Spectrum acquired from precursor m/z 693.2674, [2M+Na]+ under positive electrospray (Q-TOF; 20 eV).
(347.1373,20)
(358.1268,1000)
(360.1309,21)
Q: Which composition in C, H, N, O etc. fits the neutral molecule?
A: C18H17N5O2
Q: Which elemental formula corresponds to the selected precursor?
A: C36H34N10NaO4+
